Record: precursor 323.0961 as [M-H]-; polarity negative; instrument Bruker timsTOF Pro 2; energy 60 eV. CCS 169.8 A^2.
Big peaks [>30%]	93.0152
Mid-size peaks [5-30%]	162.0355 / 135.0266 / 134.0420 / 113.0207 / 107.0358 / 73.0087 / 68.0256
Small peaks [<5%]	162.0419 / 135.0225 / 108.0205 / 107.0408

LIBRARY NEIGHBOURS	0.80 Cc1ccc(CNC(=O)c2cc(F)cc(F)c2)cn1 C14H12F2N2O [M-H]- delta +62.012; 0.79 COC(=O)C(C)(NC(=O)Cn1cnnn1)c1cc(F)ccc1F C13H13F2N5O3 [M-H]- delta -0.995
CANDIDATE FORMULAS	C14H14F2N4O3 (-0.1 ppm), C16H18ClFN2O2 (-2.2 ppm), C11H21ClN4O3S (+3.4 ppm), C17H16N4OS (-3.4 ppm), C7H19F3N6OS2 (+6.1 ppm); 66 CHNOPSFCl formulas within 10 ppm
FORMULA	C14H14F2N4O3
FRAGMENTS	162.0355 C9H5FNO-; 113.0207 C6H3F2-; 107.0358 C4H3N4-; 73.0087 C6H-; 68.0256 C2H2N3-
SMILES	n1cnn(CC(=O)NC(C)(C(=O)OC)c2cc(F)ccc2F)c1
